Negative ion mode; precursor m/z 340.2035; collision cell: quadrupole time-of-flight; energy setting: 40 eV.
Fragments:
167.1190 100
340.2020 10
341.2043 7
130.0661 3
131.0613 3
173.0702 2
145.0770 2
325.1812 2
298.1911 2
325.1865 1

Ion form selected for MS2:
[M-H]-
Monoisotopic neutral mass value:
341.2103
Parent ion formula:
C20H26N3O2-
Which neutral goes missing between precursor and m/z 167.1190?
C11H11NO
Elemental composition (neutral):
C20H27N3O2
Degrees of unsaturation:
9
Functional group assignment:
amide; secondary amine; benzene ring; pyrrolidine
Top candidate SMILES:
CC(=O)Nc1cccc2c1CCN(C(=O)C1CC3CCCCC3N1)C2
